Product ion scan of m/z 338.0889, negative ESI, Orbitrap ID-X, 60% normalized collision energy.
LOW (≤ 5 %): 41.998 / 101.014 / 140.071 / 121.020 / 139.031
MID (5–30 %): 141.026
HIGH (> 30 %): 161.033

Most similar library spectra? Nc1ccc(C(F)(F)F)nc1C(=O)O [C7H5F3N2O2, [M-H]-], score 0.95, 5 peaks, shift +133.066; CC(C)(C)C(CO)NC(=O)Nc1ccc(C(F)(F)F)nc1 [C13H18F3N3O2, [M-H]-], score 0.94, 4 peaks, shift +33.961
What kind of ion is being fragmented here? [M+Cl]-
Which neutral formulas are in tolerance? C13H16F3N3O2 (+0.1 ppm), C8H22N3O7P (-0.1 ppm), C9H22ClN3O6 (-0.7 ppm), C14H20F2NO2P (-1.6 ppm), C10H23ClFN3O2S (+3.8 ppm); 16 CHNOPSFCl formulas within 5 ppm
Candidate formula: C13H16F3N3O2
What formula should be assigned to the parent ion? C13H16ClF3N3O2-
If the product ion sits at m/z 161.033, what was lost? C7H12ClNO2
Any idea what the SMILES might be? O=C(Nc1ccc(C(F)(F)F)nc1)NC1(CO)CCCC1
